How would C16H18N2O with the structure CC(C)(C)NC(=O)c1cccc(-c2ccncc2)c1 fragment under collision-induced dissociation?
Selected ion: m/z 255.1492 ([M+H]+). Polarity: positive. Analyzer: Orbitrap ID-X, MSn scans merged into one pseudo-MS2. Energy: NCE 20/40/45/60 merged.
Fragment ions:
m/z 95.049 (3)
m/z 96.044 (2)
m/z 126.046 (3)
m/z 127.054 (3)
m/z 145.065 (4)
m/z 154.065 (27)
m/z 155.073 (8)
m/z 156.081 (8)
m/z 181.076 (23)
m/z 199.086 (100)
m/z 255.149 (58)
